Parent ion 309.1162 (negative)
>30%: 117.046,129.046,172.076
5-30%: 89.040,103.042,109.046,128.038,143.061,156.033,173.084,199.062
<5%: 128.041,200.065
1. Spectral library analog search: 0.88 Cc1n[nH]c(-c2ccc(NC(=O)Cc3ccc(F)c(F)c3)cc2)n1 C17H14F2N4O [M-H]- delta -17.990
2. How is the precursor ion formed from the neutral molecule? [M-H]-
3. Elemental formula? C17H15FN4O
4. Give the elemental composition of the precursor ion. C17H14FN4O-
5. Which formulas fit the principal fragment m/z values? 199.062 C10H7N4O-, 129.046 C8H5N2-, 109.046 C7H6F-
6. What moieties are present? amide; benzene ring; aryl fluoride
7. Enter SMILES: Cc1n[nH]c(-c2ccc(NC(=O)Cc3cccc(F)c3)cc2)n1
8. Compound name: 2-(3-fluorophenyl)-N-[4-(3-methyl-1H-1,2,4-triazol-5-yl)phenyl]acetamide
9. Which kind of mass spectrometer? Bruker timsTOF Pro 2
10. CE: 60 eV
11. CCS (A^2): 180.0
